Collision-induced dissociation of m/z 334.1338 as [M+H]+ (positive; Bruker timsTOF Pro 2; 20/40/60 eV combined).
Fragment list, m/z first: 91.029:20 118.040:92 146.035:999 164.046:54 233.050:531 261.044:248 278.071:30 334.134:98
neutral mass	333.1259
candidate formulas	C15H19N5O2S (+1.7 ppm), C12H26ClFNO4P (-2.0 ppm), C14H21ClF5N (-5.2 ppm); 56 CHNOPSFCl formulas within 10 ppm
formula	C15H19N5O2S
fragments	278.071 C11H12N5O2S+, 261.044 C11H9N4O2S+, 233.050 C10H9N4OS+, 146.035 C7H4N3O+, 118.040 C6H4N3+
smiles	c1cnc2nc(C(=O)N3CSCC3C(=O)NC(C)(C)C)cn2c1
